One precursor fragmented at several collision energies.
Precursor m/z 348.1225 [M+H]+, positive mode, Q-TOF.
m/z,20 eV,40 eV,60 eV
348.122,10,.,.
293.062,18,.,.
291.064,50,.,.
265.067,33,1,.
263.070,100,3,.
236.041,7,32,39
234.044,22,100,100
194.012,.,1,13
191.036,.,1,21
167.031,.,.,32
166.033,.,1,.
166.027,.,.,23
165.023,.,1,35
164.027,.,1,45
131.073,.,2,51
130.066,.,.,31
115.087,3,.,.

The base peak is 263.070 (C12H12ClN4O+) when the collision energy is low and 234.044 (C11H9ClN3O+) when it is high.
Question: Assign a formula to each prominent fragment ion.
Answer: 291.064 C13H12ClN4O2+; 263.070 C12H12ClN4O+; 234.044 C11H9ClN3O+
Question: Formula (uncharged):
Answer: C16H18ClN5O2
Question: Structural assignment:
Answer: CCN1CN(C(=O)Nc2cc(C)n(-c3cccc(Cl)c3)n2)CC1=O
